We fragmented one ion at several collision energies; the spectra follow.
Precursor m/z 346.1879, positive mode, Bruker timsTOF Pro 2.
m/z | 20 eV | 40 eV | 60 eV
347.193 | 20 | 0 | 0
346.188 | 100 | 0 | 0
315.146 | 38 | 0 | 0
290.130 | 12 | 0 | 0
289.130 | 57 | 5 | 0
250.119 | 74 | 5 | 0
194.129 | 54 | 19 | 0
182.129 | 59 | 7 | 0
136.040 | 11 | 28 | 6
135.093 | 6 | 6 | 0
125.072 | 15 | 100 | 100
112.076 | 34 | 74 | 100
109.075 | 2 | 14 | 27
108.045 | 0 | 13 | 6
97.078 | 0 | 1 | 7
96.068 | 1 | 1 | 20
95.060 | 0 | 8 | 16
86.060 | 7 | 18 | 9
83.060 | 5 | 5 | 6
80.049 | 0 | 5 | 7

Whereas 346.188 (C17H24N5O3+) is the most intense fragment under gentle conditions, 125.072 (C6H9N2O+) prevails under harsh ones.
ADDUCT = [M+H]+
FRAGMENTS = 315.146 C16H19N4O3+, 289.130 C14H17N4O3+, 250.119 C12H16N3O3+, 194.129 C10H16N3O+, 182.129 C9H16N3O+, 136.040 C7H6NO2+, 125.072 C6H9N2O+, 112.076 C6H10NO+
FORMULA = C17H23N5O3
SMILES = N1(C)CCOC(CNC(=O)c2conc2C2CC2)C1c1ccnn1C
